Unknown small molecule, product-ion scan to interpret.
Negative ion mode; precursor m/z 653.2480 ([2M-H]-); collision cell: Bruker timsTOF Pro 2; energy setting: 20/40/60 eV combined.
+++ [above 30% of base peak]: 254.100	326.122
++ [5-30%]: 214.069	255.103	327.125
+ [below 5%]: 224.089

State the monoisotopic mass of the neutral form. 327.1282
Proposed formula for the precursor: C32H37F4N2O8-
Top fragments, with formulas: 254.100 C13H14F2NO2-, 224.089 C12H12F2NO-, 214.069 C10H10F2NO2-
Peak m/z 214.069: C10H10F2NO2-
Identify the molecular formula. C16H19F2NO4
Calculate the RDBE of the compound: 7
Moieties: carboxylic acid, amide, benzene ring, aryl fluoride
Best-matching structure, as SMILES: O=C(O)CCN(Cc1ccc(F)c(F)c1)C(=O)C1CCCOC1
Name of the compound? 3-{N-[(3,4-difluorophenyl)methyl]-1-(oxan-3-yl)formamido}propanoic acid
